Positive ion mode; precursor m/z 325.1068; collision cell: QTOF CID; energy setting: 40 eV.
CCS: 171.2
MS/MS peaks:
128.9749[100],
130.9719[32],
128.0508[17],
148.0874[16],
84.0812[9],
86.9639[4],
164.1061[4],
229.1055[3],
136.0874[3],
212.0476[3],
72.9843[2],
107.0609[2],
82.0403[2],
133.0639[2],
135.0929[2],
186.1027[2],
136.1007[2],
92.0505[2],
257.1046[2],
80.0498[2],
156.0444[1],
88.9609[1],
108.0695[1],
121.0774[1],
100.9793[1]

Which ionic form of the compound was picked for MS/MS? [M+H]+. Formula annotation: C14H17ClN4O3. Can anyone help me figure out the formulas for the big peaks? 148.0874 C8H10N3+, 128.9749 C5H2ClO2+, 128.0508 C9H6N+, 84.0812 C5H10N+. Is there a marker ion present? 84.0812 = tetrahydropyridinium (piperidine type). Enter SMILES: N1(C(=O)c2ccoc2Cl)CCCCC1c1nc(COC)n[nH]1.
